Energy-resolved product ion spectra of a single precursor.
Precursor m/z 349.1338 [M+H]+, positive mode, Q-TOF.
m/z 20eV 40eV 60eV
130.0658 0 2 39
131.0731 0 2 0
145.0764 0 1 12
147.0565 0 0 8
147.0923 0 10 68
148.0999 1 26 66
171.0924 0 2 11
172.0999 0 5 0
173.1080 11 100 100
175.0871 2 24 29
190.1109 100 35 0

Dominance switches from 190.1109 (C11H14N2O+) to 173.1080 (C11H13N2+) across the collision energy range.
1. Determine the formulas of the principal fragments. 190.1109 C11H14N2O+, 175.0871 C10H11N2O+, 173.1080 C11H13N2+, 171.0924 C11H11N2+, 148.0999 C9H12N2+, 147.0923 C9H11N2+, 145.0764 C9H9N2+, 130.0658 C9H8N+
2. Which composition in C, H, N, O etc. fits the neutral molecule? C16H20N4O3S
3. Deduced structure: CCn1cc(S(=O)(=O)N2CCCc3cccc(NC(C)=O)c32)cn1
4. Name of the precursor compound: N-{1-[(1-ethyl-1H-pyrazol-4-yl)sulfonyl]-1,2,3,4-tetrahydroquinolin-8-yl}acetamide
